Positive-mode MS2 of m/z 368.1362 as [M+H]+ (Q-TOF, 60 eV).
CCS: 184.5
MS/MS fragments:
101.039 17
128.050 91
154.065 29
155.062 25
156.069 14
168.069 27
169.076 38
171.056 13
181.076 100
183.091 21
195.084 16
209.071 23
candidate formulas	C13H26ClF3NO3P (-0.5 ppm), C18H17N5O4 (+2.4 ppm), C14H25NO8S (-3.2 ppm), C12H19F2N5O6 (-3.9 ppm), C10H19ClF5N7 (-5.8 ppm); 87 CHNOPSFCl formulas within 10 ppm
formula	C18H17N5O4
fragments	128.050 C9H6N+
groups	carboxylic acid, amide, benzene ring, pyridine, morpholine
smiles	Cc1c(C(=O)N2CCOC(C(=O)O)C2)nnn1-c1cccc2cccnc12
